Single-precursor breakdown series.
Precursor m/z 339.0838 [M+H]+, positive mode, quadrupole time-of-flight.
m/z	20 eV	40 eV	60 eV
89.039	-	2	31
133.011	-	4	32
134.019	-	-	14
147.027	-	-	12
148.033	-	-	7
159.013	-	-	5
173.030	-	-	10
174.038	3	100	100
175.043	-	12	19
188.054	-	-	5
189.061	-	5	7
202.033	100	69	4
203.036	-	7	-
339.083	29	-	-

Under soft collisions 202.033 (C11H8NOS+) leads; under hard collisions 174.038 (C10H8NS+) leads.
- MolecularFormula: C15H18N2O3S2
- Output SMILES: Cc1nc(-c2cccc(C(=O)NC(C)CS(C)(=O)=O)c2)cs1
